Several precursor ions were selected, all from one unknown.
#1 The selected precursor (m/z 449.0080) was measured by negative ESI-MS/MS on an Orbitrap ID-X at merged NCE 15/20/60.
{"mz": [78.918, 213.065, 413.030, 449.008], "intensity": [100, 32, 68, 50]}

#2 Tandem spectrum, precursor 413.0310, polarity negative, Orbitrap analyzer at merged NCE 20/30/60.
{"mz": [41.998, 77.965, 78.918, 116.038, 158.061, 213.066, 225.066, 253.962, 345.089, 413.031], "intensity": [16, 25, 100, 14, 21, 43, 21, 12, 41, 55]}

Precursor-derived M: 414.0386 from 449.0080 as [M+Cl]-; 414.0383 from 413.0310 as [M-H]-.
{"formula": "C20H16BrFN2O2", "fragments": "from the [M+Cl]- precursor, 413.030 C20H15BrFN2O2-, 78.918 Br-", "smiles": "C(=O)(NC1CC1c1ccc(Br)c(F)c1)c1cn(C)c(=O)c2ccccc12"}
